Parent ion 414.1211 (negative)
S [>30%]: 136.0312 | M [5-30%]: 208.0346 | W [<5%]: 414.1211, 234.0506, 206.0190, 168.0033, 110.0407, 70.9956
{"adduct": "[M-H]-", "formula": "C20H19F2N5OS", "rdbe": "13", "name": "5-FLUORO-N-{5-[4-(4-FLUOROPHENYL)PIPERAZINE-1-CARBONYL]-4-METHYL-1,3-THIAZOL-2-YL}PYRIDIN-2-AMINE", "smiles": "Cc1nc(Nc2ccc(F)cn2)sc1C(=O)N1CCN(c2ccc(F)cc2)CC1", "instrument": "Orbitrap ID-X", "collision_energy": "NCE 60%"}
